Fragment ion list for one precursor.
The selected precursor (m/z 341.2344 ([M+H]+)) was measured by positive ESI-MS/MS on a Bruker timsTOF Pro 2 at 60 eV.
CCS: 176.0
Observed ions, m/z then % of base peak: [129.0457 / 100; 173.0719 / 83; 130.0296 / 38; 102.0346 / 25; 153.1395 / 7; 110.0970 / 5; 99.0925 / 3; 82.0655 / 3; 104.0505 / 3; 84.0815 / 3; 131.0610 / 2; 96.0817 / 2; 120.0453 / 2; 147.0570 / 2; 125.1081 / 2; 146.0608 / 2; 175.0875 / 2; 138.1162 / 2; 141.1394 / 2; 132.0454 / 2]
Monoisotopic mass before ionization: 340.2263. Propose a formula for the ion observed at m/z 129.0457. C8H5N2+. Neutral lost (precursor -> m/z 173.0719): C10H20N2. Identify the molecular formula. C20H28N4O. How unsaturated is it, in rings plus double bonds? 9. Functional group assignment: tertiary amine; benzene ring; pyrimidine. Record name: 3-[2-(4-cyclobutyl-6-methyl-1,4-diazepan-1-yl)ethyl]-3,4-dihydroquinazolin-4-one. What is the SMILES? CC1CN(CCn2cnc3ccccc3c2=O)CCN(C2CCC2)C1.
